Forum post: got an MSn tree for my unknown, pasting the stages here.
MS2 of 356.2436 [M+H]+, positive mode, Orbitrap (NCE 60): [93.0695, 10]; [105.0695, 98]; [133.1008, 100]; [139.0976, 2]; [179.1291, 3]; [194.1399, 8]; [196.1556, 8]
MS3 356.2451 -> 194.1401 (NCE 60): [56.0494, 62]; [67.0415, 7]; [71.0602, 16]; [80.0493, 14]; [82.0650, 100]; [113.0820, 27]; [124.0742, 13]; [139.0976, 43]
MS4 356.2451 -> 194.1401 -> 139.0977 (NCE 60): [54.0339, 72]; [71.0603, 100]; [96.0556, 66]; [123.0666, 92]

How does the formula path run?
C20H30N5O+ -(C11H14O)-> C9H16N5+ -(C3H5N)-> C6H11N4+
1. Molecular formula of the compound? C20H29N5O
2. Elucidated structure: Cc1ccc(C(C)(C)C(=O)N2CCC(c3nc(N(C)C)n[nH]3)CC2)cc1
